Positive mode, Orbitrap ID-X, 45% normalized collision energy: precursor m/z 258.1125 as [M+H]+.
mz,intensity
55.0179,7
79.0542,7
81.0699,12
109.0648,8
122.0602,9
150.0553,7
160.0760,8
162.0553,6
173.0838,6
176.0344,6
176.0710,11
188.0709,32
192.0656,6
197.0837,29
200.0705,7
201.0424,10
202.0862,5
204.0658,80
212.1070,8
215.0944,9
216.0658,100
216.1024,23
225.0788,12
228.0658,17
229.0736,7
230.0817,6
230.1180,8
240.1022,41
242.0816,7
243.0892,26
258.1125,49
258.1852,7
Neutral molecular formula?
C15H15NO3
Identify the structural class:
Quinolines and derivatives / Quinolones and derivatives
Predicted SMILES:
COc1ccc2[nH]c(=O)c3c(c2c1)OC(C)(C)C=C3
State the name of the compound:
Haplamine
Top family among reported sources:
Rutaceae
